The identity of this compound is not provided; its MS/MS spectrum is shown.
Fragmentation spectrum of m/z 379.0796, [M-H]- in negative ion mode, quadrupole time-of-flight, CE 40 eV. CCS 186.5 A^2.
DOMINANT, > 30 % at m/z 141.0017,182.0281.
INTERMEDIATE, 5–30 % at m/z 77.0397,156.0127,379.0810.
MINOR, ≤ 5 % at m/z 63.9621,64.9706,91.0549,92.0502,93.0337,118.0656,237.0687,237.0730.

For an [M-H]- ion, the uncharged species has mass 379.0796 + 1.0073 = 380.0869 Da.
My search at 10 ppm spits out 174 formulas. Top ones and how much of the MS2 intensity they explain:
C15H14F2N6O2S +0.5 ppm, 100%
C17H20N2O4S2 +1.1 ppm, 100%
C14H21FN2O5S2 -1.9 ppm, 100%
Result: C17H20N2O4S2 (+1.1 ppm, RDBE 9). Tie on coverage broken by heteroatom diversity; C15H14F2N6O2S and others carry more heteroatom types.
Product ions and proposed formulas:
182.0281 C8H8NO2S-, loss of C9H11NO2S
156.0127 C6H6NO2S-, loss of C11H13NO2S
141.0017 C6H5O2S-, loss of C11H14N2O2S
77.0397 C6H5-, loss of C11H14N2O4S2
Cleaved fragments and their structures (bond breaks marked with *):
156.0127 *NS(=O)(=O)c1ccccc1
Answer: C17H20N2O4S2, c1ccccc1S(=O)(=O)NC1CCN(S(=O)(=O)c2ccccc2)CC1
